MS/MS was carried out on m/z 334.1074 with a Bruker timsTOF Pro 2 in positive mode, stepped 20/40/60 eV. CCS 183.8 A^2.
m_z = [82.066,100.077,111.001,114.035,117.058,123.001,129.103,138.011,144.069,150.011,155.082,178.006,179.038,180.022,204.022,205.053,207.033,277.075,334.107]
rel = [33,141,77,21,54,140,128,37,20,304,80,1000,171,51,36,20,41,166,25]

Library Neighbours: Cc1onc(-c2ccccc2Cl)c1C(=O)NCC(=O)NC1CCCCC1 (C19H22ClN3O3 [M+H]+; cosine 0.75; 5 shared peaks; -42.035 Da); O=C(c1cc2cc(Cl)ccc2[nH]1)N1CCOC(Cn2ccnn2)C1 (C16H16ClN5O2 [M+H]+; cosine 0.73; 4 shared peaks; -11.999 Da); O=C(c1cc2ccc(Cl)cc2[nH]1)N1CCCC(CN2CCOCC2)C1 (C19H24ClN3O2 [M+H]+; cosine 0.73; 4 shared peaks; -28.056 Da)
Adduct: [M+H]+
Candidate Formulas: C15H16ClN5O2 (+2.6 ppm), C15H15F4NO3 (+4.0 ppm), C8H18F3N7S2 (-4.8 ppm), C18H12FN5O (-7.4 ppm); 74 CHNOPSFCl formulas within 10 ppm
Formula: C15H16ClN5O2
Fragments: 155.082 C7H11N2O2+, 129.103 C6H13N2O+, 111.001 C6H4Cl+, 100.077 C5H10NO+, 82.066 C5H8N+
Name: 1-[1-(3-chlorophenyl)-1H-1,2,3-triazole-4-carbonyl]-N-ethylazetidine-3-carboxamide
Smiles: n1nn(-c2cccc(Cl)c2)cc1C(=O)N1CC(C(=O)NCC)C1
